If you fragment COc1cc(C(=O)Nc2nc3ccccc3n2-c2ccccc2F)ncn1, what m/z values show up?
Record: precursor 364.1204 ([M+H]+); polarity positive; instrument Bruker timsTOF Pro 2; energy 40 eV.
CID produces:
30-100% | 254.0731 [C14H9FN3O+]
5-30% | 70.0290; 111.0562
0-5% | 109.0404; 364.1214 [C19H15FN5O2+]
Collision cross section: 181.0
